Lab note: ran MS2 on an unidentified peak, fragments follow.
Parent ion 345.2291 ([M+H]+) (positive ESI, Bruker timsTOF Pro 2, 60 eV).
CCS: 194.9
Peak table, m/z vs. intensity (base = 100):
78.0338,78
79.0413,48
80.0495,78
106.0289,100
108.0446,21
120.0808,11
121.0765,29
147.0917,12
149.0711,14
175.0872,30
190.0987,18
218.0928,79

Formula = C19H28N4O2
Groups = amide; urea; pyridine; pyrrolidine
Smiles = O=C(NCCC1CCCCC1)NC1CCN(C(=O)c2ccncc2)C1
Name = 1-(2-cyclohexylethyl)-3-[1-(pyridine-4-carbonyl)pyrrolidin-3-yl]urea
